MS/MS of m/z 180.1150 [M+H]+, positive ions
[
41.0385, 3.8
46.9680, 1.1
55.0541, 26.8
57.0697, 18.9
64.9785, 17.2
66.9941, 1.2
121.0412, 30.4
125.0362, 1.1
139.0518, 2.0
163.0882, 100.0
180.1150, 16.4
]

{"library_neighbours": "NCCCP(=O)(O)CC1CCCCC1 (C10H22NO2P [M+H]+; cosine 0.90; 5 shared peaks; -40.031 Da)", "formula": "C7H18NO2P", "fragments": "163.0882 C7H16O2P+; 121.0412 C4H10O2P+; 64.9785 H2O2P+; 57.0697 C4H9+; 55.0541 C4H7+; 41.0385 C3H5+", "diagnostic_ions": "57.0697 = butyl cation", "class": "Organophosphorus compounds", "smiles": "P(=O)(O)(CCCC)CCCN", "instrument": "Orbitrap ID-X", "collision_energy": "NCE 20/30/60 merged"}
